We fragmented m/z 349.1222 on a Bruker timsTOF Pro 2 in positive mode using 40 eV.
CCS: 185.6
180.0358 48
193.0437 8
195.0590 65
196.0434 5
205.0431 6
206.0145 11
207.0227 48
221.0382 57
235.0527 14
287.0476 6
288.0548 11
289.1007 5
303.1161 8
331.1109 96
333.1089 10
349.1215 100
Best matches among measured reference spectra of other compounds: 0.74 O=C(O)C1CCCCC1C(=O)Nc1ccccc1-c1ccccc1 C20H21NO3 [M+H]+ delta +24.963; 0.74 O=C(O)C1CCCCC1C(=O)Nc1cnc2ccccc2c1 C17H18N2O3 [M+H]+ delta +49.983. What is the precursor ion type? [M+H]+. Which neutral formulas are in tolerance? C17H26ClFS2 (+0.2 ppm), C17H20N2O4S (+1.6 ppm), C15H25O5PS (-3.2 ppm), C13H13F5N6 (+7.9 ppm), C22H20O2S (-10.0 ppm); 93 CHNOPSFCl formulas within 10 ppm. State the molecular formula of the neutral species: C17H20N2O4S. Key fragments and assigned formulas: 331.1109 C17H19N2O3S+; 235.0527 C11H11N2O2S+; 221.0382 C10H9N2O2S+; 195.0590 C9H11N2OS+; 180.0358 C8H8N2OS+. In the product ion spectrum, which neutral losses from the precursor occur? H2O (water) to 331.1109. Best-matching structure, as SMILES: COc1cc2nc(C)sc2cc1NC(=O)CC1(C(=O)O)CCCC1.
